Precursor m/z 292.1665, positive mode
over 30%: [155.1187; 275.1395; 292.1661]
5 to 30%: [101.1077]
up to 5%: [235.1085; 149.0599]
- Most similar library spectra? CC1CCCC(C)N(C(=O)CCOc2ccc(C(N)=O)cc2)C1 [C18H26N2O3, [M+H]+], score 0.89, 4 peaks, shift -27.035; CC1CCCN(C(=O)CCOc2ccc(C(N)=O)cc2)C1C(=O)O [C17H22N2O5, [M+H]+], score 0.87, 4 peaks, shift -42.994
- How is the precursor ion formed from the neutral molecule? [M+H]+
- How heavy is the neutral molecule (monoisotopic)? 291.1583
- Determine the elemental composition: C15H21N3O3
- Known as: 4-[3-(2-methylpiperazin-1-yl)-3-oxopropoxy]benzamide
- In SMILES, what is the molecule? CC1CNCCN1C(=O)CCOc1ccc(C(N)=O)cc1
- Instrument: Bruker timsTOF Pro 2
- Which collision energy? 20 eV
- Collision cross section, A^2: 159.9
